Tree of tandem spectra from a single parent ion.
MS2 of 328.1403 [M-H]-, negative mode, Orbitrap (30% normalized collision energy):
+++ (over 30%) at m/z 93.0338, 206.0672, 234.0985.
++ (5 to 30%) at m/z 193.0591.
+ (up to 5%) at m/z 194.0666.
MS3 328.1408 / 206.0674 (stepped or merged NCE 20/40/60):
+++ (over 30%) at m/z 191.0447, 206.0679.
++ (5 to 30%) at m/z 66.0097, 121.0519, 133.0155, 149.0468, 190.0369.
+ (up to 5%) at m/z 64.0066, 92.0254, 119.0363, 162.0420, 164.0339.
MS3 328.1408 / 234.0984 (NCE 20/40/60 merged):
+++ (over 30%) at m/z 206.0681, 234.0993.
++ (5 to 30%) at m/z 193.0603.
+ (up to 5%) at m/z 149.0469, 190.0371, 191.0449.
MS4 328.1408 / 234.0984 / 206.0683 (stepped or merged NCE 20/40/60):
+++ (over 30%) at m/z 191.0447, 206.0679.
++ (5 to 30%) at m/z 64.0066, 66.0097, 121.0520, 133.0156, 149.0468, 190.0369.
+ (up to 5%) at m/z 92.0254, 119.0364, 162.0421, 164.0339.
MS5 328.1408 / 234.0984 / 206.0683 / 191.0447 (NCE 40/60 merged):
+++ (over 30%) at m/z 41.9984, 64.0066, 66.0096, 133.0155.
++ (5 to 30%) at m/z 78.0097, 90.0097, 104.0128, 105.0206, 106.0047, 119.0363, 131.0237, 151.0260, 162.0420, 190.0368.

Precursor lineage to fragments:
C16H18N5O3-, minus C8H10O gives C8H8N5O2-
C16H18N5O3-, minus C6H6O gives C10H12N5O2-, minus C2H4 gives C8H8N5O2-, minus CH3 gives C7H5N5O2-
1. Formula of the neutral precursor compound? C16H19N5O3
2. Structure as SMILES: Cn1c(=O)c2c(nc(N)n2CCCOc2ccccc2)n(C)c1=O
